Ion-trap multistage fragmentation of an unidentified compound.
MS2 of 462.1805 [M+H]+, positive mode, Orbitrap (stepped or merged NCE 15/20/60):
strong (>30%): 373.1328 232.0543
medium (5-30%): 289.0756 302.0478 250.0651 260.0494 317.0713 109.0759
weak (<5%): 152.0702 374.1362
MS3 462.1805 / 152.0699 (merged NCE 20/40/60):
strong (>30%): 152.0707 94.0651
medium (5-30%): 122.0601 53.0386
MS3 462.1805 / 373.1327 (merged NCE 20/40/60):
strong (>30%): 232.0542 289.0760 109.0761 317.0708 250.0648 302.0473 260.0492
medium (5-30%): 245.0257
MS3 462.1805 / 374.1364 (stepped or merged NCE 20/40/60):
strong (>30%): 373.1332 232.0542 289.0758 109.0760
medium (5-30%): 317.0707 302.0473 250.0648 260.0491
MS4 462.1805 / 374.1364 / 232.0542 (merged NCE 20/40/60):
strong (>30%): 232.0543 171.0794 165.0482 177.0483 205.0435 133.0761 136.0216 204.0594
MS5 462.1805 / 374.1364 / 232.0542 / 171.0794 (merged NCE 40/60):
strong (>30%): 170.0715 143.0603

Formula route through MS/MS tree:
C21H28N5O5S+, minus C3H7NO2 gives C18H21N4O3S+
FORMULA	C21H27N5O5S
NAME	AR-C155858
SMILES	c1(C)[nH]nc(C)c1Cc1sc2c(c1C(=O)N1CC(O)CO1)c(=O)n(C)c(=O)n2CC(C)C
